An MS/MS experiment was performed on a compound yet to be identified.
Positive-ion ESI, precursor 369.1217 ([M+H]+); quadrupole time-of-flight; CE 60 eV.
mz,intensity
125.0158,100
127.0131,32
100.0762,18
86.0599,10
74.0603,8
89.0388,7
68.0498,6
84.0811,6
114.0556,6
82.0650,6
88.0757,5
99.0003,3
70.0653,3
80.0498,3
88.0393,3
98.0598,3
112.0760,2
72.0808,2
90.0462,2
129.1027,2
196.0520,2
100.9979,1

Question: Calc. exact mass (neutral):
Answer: 368.1139
Question: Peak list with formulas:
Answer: 125.0158 C7H6Cl+; 100.0762 C5H10NO+; 86.0599 C4H8NO+
Question: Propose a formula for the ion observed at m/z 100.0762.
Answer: C5H10NO+
Question: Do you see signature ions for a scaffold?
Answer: 125.0158 = chlorobenzyl; 100.0762 = methylene-morpholinium
Question: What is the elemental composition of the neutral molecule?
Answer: C17H21ClN2O5
Question: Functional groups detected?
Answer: carboxylic acid; amide; benzene ring; morpholine; aryl chloride
Question: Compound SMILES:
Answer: C(C(=O)N1CCOC(CN(CC(=O)O)C(C)=O)C1)c1cccc(Cl)c1
Question: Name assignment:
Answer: 2-[N-({4-[2-(3-chlorophenyl)acetyl]morpholin-2-yl}methyl)acetamido]acetic acid
